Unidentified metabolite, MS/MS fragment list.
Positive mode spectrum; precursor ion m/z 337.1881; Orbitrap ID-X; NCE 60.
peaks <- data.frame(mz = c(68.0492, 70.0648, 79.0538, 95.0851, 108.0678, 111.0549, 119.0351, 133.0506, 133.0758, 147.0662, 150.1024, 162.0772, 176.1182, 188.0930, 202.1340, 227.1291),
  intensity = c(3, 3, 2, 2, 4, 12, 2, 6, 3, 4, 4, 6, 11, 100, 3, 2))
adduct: [M+H]+
neutral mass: 336.1811
fragments: 188.0930 C9H10N5+, 176.1182 C10H14N3+, 133.0506 C6H5N4+
formula: C17H20N8
name: 2-cyclopropyl-4-methyl-6-(4-{1H-pyrazolo[3,4-d]pyrimidin-4-yl}piperazin-1-yl)pyrimidine
smiles: Cc1cc(N2CCN(c3ncnc4[nH]ncc34)CC2)nc(C2CC2)n1
